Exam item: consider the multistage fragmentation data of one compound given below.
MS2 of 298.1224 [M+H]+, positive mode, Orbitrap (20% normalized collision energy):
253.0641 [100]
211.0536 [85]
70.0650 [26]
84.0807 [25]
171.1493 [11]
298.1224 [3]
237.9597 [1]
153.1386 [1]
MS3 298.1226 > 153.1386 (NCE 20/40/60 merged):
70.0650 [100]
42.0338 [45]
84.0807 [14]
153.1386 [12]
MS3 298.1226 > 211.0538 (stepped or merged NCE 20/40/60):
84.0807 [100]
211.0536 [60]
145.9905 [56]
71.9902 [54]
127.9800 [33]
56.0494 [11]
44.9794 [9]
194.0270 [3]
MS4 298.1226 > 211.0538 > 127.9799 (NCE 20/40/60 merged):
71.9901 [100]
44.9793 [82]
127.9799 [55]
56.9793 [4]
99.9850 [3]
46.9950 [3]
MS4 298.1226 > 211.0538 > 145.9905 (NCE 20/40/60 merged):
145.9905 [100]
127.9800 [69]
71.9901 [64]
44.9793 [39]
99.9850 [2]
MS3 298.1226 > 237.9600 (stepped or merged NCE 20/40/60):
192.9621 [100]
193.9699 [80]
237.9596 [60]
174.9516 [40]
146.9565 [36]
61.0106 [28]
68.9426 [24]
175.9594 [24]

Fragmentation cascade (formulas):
C13H20N3O3S+ -(C4H3NO3S)-> C9H17N2+
C13H20N3O3S+ -(C4H9NO)-> C9H11N2O2S+ -(C5H9N)-> C4H2NO2S+
FORMULA: C13H19N3O3S
SMILES: C1CCC(CC(=O)NCC)N(C(=O)c2csc(=O)[nH]2)C1
